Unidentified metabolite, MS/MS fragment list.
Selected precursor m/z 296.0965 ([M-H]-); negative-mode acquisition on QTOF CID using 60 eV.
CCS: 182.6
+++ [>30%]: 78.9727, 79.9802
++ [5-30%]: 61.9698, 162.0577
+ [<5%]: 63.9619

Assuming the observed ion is [M-H]-, M is 296.0965 + 1.0073 = 297.1038 Da.
Formula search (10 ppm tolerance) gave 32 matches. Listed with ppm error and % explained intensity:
C14H19NO4S +1.0 ppm, 100%
C11H20FNO5S -2.8 ppm, 100%
C9H20ClN5O2S +3.9 ppm, 100%
C8H20N5O3PS +4.5 ppm, 100%
C12H18F3NO2S +9.2 ppm, 100%
Rather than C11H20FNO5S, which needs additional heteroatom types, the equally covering C14H19NO4S is selected (+1.0 ppm, RDBE 6).
Proposed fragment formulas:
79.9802 H2NO2S-, loss of C14H16O2
78.9727 HNO2S-, loss of C14H17O2
61.9698 NOS-, loss of C14H18O3
Annotation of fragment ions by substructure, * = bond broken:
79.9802 *NS(*)(=O)=O
78.9727 *NS(*)(=O)=O
The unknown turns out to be 3-{[1-(propan-2-yl)cyclopropanesulfonamido]methyl}benzoic acid; its formula is C14H19NO4S and its SMILES is CC(C)C1(S(=O)(=O)NCc2cccc(C(=O)O)c2)CC1.
